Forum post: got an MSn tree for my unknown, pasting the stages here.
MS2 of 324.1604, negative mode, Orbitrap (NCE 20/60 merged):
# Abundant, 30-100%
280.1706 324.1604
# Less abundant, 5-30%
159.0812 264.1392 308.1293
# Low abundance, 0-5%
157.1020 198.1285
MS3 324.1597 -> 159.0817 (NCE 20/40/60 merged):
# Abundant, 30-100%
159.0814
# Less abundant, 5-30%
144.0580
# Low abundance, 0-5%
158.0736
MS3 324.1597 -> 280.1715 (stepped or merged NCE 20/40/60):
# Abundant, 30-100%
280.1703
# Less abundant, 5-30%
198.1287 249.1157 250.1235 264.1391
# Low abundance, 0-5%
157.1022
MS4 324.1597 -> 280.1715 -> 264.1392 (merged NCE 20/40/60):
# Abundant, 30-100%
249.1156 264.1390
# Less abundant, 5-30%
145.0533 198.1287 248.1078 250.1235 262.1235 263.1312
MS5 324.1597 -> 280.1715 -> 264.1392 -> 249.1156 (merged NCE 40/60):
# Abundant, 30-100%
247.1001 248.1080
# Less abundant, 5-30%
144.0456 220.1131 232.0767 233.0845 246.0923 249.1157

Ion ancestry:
C20H22NO3- -(CO2)-> C19H22NO- -(CH4)-> C18H18NO- -(CH3)-> C17H15NO-
Adduct: [M-H]-
Formula: C20H23NO3
Smiles: Cc1cc(C)c(-c2c(O)[nH]c3c(c2=O)C(=O)CC(C)(C)C3)c(C)c1
